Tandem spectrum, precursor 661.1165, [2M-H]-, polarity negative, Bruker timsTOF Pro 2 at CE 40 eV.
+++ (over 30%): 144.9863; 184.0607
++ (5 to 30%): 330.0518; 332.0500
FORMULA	C14H15ClFNO5
FRAGMENTS	184.0607 C8H10NO4-, 144.9863 C6H3ClFO-
SMILES	O=C(O)C1CN(C(=O)CCOc2ccc(F)cc2Cl)CCO1
